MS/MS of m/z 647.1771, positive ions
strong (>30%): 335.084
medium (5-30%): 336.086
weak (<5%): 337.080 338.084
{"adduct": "[2M+Na]+", "formula": "C17H16N2O2S", "rdbe": "11", "instrument": "Bruker timsTOF Pro 2", "collision_energy": "20 eV", "ccs": "239.1"}
